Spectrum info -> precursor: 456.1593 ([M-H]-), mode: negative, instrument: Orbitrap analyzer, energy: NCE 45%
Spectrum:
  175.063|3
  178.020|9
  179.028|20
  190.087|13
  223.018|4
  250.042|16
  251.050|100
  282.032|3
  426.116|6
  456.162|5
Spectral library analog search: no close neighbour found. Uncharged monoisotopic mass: 457.1671. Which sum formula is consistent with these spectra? C23H27N3O5S. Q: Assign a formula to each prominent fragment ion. 251.050 C11H11N2O3S-; 190.087 C11H12NO2-; 179.028 C8H7N2OS-. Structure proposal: CCOC(=O)c1sc2nc(CN3CCc4cc(OC)c(OC)cc4C3C)[nH]c(=O)c2c1C.
